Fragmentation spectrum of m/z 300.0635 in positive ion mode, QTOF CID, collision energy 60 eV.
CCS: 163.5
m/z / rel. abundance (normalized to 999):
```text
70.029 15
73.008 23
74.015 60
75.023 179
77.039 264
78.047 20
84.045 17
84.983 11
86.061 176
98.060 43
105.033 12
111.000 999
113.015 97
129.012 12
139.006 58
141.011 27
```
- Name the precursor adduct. [M+H]+
- MolecularFormula: C13H14ClNO5
- Structure, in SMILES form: c1ccc(OCC(=O)N2CCOCC2C(=O)O)c(Cl)c1
